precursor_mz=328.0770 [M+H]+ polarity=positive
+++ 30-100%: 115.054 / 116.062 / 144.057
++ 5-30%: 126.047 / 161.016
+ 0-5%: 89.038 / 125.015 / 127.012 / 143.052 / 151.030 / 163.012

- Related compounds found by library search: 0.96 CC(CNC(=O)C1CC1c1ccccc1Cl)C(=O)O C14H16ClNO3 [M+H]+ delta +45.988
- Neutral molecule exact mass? 327.0696
- Determine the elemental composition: C15H18ClNO3S
- Index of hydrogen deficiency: 7
- Groups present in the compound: amide, sulfone, benzene ring, aryl chloride
- Candidate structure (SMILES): O=C(NC1CCS(=O)(=O)CC1)C1CC1c1ccc(Cl)cc1
- Title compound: 2-(4-chlorophenyl)-N-(1,1-dioxo-1lambda6-thian-4-yl)cyclopropane-1-carboxamide
- Which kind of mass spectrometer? Bruker timsTOF Pro 2
- Which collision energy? 60 eV
- CCS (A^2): 181.4
